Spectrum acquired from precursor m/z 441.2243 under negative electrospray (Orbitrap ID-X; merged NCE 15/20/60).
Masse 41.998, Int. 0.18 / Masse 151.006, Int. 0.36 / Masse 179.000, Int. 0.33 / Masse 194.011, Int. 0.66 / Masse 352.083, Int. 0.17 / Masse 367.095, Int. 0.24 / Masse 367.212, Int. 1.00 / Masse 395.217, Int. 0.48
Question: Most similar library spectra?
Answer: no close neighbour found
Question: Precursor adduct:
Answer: [M+HCOO]-
Question: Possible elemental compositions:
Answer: C20H38ClFO2S (-1.0 ppm), C22H37O2PS (+2.3 ppm), C21H28N6O2 (-3.2 ppm); 30 CHNOPSFCl formulas within 5 ppm
Question: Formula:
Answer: C21H28N6O2
Question: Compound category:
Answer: Organoheterocyclic compounds > Indoles and derivatives > Indoles
Question: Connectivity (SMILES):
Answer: C1CCC(CC(=O)NCCc2c[nH]c3ccc(OC)cc23)(Cn2cnnn2)CC1
